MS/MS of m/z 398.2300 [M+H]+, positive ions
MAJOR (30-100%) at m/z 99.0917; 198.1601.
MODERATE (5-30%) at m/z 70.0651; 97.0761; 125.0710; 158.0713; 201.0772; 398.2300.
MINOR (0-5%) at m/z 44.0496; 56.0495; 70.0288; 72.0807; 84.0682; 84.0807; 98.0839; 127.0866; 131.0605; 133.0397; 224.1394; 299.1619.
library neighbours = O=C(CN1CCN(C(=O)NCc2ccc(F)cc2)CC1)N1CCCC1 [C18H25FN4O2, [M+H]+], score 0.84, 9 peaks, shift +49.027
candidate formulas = C20H27N7O2 (+0.3 ppm), C25H32FNS (-3.1 ppm), C19H31F4NO3 (-3.2 ppm); 26 CHNOPSFCl formulas within 5 ppm
formula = C20H27N7O2
diagnostic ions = 70.0651 = pyrrolinium (proline/pyrrolidine immonium)
smiles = O=C(CN1CCN(C(=O)NCc2cccnc2-n2ccnc2)CC1)N1CCCC1
instrument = Orbitrap ID-X
collision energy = merged NCE 20/30/60
